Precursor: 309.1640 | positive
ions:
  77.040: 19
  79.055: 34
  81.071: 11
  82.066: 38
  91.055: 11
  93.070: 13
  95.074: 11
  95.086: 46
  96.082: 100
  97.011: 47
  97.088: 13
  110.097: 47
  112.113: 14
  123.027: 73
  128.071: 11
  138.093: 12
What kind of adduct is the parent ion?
[M+H]+
Which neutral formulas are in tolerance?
C11H19F3N6O (-1.7 ppm), C14H29O3PS (-2.5 ppm), C16H24N2O2S (+2.8 ppm), C21H21FO (-3.0 ppm), C13H28N2O2S2 (-8.1 ppm); 26 CHNOPSFCl formulas within 10 ppm
What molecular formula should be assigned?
C16H24N2O2S
Which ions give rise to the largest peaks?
123.027 C7H7S+, 110.097 C7H12N+, 97.011 C5H5S+, 96.082 C6H10N+, 95.086 C7H11+
What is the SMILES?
COC1CCN(C(=O)NC2CC2c2ccsc2)CC1(C)C
Assigned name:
rac-4-methoxy-3,3-dimethyl-N-[(1R,2S)-2-(thiophen-3-yl)cyclopropyl]piperidine-1-carboxamide
Instrument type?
Bruker timsTOF Pro 2
Energy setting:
60 eV
Collision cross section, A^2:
169.9
